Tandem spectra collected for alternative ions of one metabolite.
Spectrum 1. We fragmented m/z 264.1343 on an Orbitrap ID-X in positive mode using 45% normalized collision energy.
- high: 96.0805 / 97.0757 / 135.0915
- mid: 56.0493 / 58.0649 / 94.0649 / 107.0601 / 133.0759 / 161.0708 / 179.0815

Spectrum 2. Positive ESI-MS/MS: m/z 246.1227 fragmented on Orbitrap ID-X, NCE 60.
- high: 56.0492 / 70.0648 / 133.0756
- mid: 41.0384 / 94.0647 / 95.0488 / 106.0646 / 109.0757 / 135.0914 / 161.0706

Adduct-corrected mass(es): 263.1270 from 264.1343 as [M+H]+, 263.1260 from 246.1227 as [M+H-H2O]+.
1. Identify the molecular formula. C13H17N3O3
2. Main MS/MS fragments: from the [M+H]+ precursor, 135.0915 C8H11N2+; 133.0759 C8H9N2+; 97.0757 C5H9N2+; 96.0805 C6H10N+; 58.0649 C3H8N+
3. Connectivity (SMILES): Cc1c(C2C(C(=O)O)CC(=O)N2C2CC2)cnn1C
